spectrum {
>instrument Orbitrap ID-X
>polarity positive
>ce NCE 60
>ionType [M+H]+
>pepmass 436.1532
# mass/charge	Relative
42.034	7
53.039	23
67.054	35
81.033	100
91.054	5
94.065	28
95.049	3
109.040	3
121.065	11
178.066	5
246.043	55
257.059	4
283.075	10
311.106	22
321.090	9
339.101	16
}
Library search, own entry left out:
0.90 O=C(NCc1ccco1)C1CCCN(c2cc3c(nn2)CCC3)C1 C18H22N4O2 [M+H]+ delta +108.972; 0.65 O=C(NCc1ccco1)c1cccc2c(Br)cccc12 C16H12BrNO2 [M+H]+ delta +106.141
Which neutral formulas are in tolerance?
C29H22FNS (+0.5 ppm), C23H22ClN5O2 (-0.6 ppm), C12H28F2N7O2PS2 (+1.8 ppm), C11H24F3N9O2S2 (+2.9 ppm); 97 CHNOPSFCl formulas within 5 ppm
Which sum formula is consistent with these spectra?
C23H22ClN5O2
Inferred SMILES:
c1c(-c2ccccc2Cl)nn2ccnc(N3CCCC(C(=O)NCc4ccco4)C3)c12
Which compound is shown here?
1-[2-(2-CHLOROPHENYL)PYRAZOLO[1,5-A]PYRAZIN-4-YL]-N-[(FURAN-2-YL)METHYL]PIPERIDINE-3-CARBOXAMIDE
